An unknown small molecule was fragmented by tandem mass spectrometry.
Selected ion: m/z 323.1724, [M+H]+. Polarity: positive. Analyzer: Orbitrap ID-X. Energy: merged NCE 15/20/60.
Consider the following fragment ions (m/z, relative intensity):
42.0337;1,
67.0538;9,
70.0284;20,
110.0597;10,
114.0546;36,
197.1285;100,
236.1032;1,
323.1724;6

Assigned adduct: [M+H]+. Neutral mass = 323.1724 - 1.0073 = 322.1651 Da.
Entry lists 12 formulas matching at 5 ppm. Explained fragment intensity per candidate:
C12H23FN4O5 -0.4 ppm, 99%
C13H27N2O5P -2.0 ppm, 99%
C15H22N4O4 +3.2 ppm, 100%
Equal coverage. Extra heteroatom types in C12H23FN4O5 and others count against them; C15H22N4O4 stands (+3.2 ppm, RDBE 7).
How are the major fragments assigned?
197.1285 C10H17N2O2+, loss of C5H6N2O2
114.0546 C5H8NO2+, loss of C10H15N3O2
110.0597 C6H8NO+, loss of C9H15N3O3
70.0284 C3H4NO+, loss of C12H19N3O3
67.0538 C5H7+, loss of C10H16N4O4
Explained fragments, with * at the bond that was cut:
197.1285 *C1CCCN(C(=O)N2CCOCC2)C1
114.0546 *C(=O)N1CCOCC1
110.0597 *C(=O)N1CCCC(*)C1
Everything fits COc1cncc(OC2CCCN(C(=O)N3CCOCC3)C2)n1, a C15H22N4O4 molecule.
